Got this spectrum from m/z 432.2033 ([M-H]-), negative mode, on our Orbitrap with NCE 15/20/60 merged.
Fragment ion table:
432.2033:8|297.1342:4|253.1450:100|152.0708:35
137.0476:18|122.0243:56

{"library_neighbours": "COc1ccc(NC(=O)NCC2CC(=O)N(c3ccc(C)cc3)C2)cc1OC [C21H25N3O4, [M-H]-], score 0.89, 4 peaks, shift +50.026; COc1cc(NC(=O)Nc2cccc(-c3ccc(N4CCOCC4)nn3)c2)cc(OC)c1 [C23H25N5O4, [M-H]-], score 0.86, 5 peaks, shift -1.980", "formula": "C24H27N5O3", "groups": "methoxy; urea; benzene ring; piperidine", "smiles": "COc1ccc(NC(=O)Nc2cccc(-c3ccc(N4CCCCC4)nn3)c2)c(OC)c1", "name": "3-(2,4-DIMETHOXYPHENYL)-1-{3-[6-(PIPERIDIN-1-YL)PYRIDAZIN-3-YL]PHENYL}UREA"}
